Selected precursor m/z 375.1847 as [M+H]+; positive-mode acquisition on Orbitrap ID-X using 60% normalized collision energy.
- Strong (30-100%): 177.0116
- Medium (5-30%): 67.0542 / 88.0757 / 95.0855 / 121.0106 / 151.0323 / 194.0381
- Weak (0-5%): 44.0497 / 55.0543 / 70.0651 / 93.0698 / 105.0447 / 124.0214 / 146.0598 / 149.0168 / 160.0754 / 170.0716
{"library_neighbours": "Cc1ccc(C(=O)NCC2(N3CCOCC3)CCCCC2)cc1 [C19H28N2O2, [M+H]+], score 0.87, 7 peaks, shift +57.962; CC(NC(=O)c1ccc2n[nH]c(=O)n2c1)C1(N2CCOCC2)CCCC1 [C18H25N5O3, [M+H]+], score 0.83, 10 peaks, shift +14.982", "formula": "C19H26N4O2S", "groups": "amide; tertiary amine; morpholine; thiophene; pyrazole", "smiles": "C1(C(C)NC(=O)c2ccc(-c3ccn[nH]3)s2)(N2CCOCC2)CCCC1"}
